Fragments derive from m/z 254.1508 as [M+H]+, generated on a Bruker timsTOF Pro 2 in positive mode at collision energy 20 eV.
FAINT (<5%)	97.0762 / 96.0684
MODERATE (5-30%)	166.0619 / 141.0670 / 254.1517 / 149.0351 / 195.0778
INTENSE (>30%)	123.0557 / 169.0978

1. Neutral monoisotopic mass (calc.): 253.1426
2. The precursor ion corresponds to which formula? C12H20N3O3+
3. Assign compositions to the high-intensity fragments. 195.0778 C9H11N2O3+, 169.0978 C8H13N2O2+, 166.0619 C7H8N3O2+, 149.0351 C7H5N2O2+, 141.0670 C6H9N2O2+, 123.0557 C6H7N2O+, 97.0762 C5H9N2+, 96.0684 C5H8N2+
4. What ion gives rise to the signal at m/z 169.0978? C8H13N2O2+
5. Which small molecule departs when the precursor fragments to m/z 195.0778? C3H9N
6. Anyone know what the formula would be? C12H19N3O3
7. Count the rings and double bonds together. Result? 5
8. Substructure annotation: ester, urea
9. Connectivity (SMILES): O=C(OCC)c1cc(NC(=O)NC(C)C)cn1C
